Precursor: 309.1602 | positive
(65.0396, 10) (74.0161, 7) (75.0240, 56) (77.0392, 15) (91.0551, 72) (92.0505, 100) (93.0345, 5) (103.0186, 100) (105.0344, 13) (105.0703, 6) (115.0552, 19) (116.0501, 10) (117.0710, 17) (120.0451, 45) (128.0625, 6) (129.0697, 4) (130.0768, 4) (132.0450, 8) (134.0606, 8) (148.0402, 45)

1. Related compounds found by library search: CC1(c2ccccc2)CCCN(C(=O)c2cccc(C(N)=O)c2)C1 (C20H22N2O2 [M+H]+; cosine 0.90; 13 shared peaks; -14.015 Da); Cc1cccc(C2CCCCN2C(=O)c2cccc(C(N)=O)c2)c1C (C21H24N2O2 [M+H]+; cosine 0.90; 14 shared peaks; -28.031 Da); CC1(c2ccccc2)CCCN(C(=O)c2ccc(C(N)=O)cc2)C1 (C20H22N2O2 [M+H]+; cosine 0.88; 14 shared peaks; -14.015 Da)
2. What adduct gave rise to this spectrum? [M+H]+
3. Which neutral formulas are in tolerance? C10H22FN6O2P (+1.1 ppm), C19H20N2O2 (+1.4 ppm), C13H22F2N2O4 (-6.0 ppm), C14H26FO4P (-7.6 ppm), C12H25FN4S2 (+8.0 ppm); 26 CHNOPSFCl formulas within 10 ppm
4. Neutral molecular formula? C19H20N2O2
5. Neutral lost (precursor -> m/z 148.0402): C11H15N
6. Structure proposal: O=C(c1cccc(C(N)=O)c1)N1CCC(Cc2ccccc2)C1
7. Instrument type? Bruker timsTOF Pro 2
8. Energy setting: 60 eV
9. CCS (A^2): 174.5
